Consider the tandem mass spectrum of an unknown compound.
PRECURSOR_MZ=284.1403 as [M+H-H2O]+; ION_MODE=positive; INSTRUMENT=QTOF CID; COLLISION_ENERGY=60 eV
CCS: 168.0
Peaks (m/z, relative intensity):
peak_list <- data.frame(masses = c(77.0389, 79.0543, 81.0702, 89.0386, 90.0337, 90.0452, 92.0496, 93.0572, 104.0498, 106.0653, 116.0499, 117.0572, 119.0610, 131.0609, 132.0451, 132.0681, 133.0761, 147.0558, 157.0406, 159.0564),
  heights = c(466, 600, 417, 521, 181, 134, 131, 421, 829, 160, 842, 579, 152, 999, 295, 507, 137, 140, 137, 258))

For [M+H-H2O]+ the neutral molecule weighs 284.1403 + 17.0033 = 301.1436.
Accurate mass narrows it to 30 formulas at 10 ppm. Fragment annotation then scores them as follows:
C13H20FN3O4 -0.7 ppm, 98%
C16H19N3O3 +3.1 ppm, 98%
C11H20ClN7O +6.0 ppm, 98%
C9H16FN9O2 +8.3 ppm, 98%
Rather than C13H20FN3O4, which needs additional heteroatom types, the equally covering C16H19N3O3 is selected (+3.1 ppm, RDBE 9).
Identify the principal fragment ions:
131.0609 C8H7N2+, loss of C8H11NO2
117.0572 C8H7N+, loss of C8H11N2O2
116.0499 C8H6N+, loss of C8H12N2O2
104.0498 C7H6N+, loss of C9H12N2O2
79.0543 C6H7+, loss of C10H11N3O2
Final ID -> c1cn(-c2cccc(NC(=O)CC3(O)CCCC3)c2)c(=O)[nH]1 | C16H19N3O3
